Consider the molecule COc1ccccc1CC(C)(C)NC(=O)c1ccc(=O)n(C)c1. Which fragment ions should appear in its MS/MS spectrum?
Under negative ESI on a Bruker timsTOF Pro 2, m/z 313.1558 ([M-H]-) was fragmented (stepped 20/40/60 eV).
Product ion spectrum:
strong (>30%): 106.042 121.066 191.082 313.156
medium (5-30%): 150.055 281.129
weak (<5%): 151.050 161.033
CCS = 180.5
